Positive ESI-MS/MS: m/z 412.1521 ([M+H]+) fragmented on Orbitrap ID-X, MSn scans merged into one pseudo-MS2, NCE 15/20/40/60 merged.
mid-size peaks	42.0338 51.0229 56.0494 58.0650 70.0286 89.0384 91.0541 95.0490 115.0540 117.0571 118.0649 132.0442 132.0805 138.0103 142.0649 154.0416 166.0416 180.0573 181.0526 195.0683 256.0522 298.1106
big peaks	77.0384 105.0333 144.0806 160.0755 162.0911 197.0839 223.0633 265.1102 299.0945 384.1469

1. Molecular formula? C21H22ClN5O2
2. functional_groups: amide; aniline nitrogen; benzene ring; piperazine; aryl chloride
3. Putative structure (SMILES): CCC(C(=O)N1CCN(c2cccc(Cl)c2)CC1)n1nnc2ccccc2c1=O
